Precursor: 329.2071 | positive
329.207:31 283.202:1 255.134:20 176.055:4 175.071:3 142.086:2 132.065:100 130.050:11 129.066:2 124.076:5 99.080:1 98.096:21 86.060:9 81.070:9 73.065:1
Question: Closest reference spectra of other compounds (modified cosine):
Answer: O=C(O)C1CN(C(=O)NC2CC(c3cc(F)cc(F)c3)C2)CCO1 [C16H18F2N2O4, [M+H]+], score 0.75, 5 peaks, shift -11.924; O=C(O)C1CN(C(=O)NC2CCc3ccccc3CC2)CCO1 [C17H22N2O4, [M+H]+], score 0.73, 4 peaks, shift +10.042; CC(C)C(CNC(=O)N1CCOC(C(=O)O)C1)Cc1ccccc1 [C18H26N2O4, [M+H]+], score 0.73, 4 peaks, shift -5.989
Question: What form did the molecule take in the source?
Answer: [M+H]+
Question: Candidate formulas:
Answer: C16H28N2O5 (0.0 ppm), C14H30F2N2O2S (+0.7 ppm), C17H32N2S2 (-2.6 ppm), C10H29N6O4P (+3.1 ppm), C19H27F3O (-4.8 ppm); 15 CHNOPSFCl formulas within 5 ppm
Question: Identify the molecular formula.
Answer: C16H28N2O5
Question: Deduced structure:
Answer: C1(C(=O)O)CN(C(=O)NC2CC(OCCCC)C2(C)C)CCO1
Question: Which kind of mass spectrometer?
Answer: Orbitrap ID-X
Question: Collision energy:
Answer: 20% (normalized)
